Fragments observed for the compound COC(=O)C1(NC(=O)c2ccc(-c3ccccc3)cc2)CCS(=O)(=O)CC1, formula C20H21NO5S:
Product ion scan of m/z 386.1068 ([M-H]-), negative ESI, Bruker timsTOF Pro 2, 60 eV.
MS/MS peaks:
| m/z | rel. int. |
|---|---|
| 63.9615 | 45 |
| 78.9857 | 199 |
| 90.9855 | 272 |
| 108.0452 | 70 |
| 153.0710 | 999 |
| 167.0851 | 47 |
| 179.0848 | 40 |
| 191.0871 | 69 |
| 192.0820 | 322 |
| 209.0970 | 145 |
| 218.0977 | 537 |
| 244.1134 | 157 |
| 250.0861 | 158 |
| 262.0873 | 49 |
| 262.1227 | 37 |
Collision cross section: 207.2
